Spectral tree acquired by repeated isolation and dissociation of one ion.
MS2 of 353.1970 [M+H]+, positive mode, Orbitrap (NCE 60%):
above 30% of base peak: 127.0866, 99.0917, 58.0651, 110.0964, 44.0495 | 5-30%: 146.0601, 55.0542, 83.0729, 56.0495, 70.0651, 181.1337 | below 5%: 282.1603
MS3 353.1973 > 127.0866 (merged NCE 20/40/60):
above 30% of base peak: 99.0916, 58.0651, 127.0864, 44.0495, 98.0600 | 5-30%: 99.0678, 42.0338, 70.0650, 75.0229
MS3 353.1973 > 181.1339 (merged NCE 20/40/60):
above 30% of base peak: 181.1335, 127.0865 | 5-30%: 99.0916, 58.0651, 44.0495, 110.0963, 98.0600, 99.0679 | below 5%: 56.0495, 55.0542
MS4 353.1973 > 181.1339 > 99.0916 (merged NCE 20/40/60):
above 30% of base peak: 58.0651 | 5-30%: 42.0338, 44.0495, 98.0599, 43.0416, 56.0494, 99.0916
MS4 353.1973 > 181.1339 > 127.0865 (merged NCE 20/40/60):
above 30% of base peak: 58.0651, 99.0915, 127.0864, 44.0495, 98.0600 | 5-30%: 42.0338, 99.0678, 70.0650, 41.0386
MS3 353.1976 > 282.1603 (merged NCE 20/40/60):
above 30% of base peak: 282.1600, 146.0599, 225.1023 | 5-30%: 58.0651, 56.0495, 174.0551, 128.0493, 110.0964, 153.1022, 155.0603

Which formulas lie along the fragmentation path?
C20H25N4O2+ -(C14H14N2O)-> C6H11N2O+
C20H25N4O2+ -(C10H8N2O)-> C10H17N2O+ -(C5H6O)-> C5H11N2+
C20H25N4O2+ -(C10H8N2O)-> C10H17N2O+ -(C4H6)-> C6H11N2O+
C20H25N4O2+ -(C3H5NO)-> C17H20N3O+
- Based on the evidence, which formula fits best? C20H24N4O2
- Canonical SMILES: N1(C2CCN(C)C2=O)CCC(NC(=O)c2nccc3ccccc23)CC1
